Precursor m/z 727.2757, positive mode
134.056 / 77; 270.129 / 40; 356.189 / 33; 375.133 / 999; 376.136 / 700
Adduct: [2M+Na]+
Formula: C20H20N2O4
Instrument: Bruker timsTOF Pro 2
Collision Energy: 60 eV
Ccs: 269.1
